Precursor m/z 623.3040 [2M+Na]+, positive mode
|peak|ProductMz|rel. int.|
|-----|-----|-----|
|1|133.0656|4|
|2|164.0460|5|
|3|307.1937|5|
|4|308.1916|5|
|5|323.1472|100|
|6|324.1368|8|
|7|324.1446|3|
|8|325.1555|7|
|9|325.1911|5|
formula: C16H20N4O2
smiles: Cn1cnc(-c2ccc(NC(=O)CC3CCCCO3)cc2)n1
instrument: Bruker timsTOF Pro 2
collision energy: 60 eV
ccs: 255.9
